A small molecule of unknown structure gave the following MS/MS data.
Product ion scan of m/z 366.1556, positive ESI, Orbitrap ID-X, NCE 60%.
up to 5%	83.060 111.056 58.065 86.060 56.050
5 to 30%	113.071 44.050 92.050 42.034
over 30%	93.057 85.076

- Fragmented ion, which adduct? [M+H]+
- Computed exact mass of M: 365.1488
- Precursor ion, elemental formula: C19H20N5O3+
- Annotate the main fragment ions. 113.071 C5H9N2O+, 93.057 C6H7N+, 92.050 C6H6N+, 85.076 C4H9N2+, 44.050 C2H6N+
- m/z 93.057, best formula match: C6H7N+
- Formula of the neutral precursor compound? C19H19N5O3
- Number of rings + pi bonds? 13
- Structure, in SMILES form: c1ccc(OCc2cccnc2)cc1-c1noc(C2CN(C)C(=O)CN2)n1
